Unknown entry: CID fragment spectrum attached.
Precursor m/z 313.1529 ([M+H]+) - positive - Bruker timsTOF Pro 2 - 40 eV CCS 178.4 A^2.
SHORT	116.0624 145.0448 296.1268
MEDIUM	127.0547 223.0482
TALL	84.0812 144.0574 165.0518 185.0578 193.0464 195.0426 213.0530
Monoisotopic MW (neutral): 312.1449. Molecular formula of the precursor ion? C16H20F3N2O+. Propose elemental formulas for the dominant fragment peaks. 213.0530 C11H8F3O+, 195.0426 C11H6F3+, 193.0464 C11H7F2O+, 144.0574 C10H8O+, 84.0812 C5H10N+. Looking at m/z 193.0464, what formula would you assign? C11H7F2O+. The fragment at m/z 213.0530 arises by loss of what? C5H12N2. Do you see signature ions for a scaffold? 84.0812 = tetrahydropyridinium (piperidine type). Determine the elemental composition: C16H19F3N2O. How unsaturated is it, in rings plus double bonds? 7. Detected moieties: amide; primary amine; benzene ring; piperidine; trifluoromethyl. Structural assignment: NC1CCCN(C(=O)C2CC2c2cccc(C(F)(F)F)c2)C1.
